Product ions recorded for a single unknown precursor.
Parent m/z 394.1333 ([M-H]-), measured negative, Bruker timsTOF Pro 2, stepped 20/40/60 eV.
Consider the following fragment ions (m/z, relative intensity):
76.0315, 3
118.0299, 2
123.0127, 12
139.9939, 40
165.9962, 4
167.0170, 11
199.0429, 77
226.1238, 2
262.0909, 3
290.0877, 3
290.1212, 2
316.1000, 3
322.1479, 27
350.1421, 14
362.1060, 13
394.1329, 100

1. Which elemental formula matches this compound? C19H25NO6S
2. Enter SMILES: COCCS(=O)(=O)c1ccc(C(=O)N2C(C(=O)O)CC3CCCCC32)cc1
